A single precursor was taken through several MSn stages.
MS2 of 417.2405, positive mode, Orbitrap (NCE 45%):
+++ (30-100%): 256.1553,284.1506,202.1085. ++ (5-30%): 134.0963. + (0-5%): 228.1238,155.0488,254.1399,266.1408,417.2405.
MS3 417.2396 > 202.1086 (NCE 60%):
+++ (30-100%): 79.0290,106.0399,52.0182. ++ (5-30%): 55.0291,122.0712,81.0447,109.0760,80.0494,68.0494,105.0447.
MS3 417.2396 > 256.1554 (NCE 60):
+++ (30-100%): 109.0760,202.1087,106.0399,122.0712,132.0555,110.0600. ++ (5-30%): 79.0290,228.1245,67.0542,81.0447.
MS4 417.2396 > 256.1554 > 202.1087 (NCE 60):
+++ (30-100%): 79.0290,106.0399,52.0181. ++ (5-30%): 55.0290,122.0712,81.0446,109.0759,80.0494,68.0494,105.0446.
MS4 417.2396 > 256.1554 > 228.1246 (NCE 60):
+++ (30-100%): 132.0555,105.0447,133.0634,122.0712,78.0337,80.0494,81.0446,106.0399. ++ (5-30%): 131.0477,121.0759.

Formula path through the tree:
C24H29N6O+ -(C14H17NO)-> C10H12N5+
C24H29N6O+ -(C10H11NO)-> C14H18N5+ -(C4H6)-> C10H12N5+
C24H29N6O+ -(C10H11NO)-> C14H18N5+ -(C2H4)-> C12H14N5+
Adduct: [M+H]+
Formula: C24H28N6O
Smiles: Cc1cc(C)n(-c2ccnc(N3CCC(C(=O)N4CCc5ccccc5C4)CC3)n2)n1
Name: 2-{1-[4-(3,5-DIMETHYL-1H-PYRAZOL-1-YL)PYRIMIDIN-2-YL]PIPERIDINE-4-CARBONYL}-1,2,3,4-TETRAHYDROISOQUINOLINE
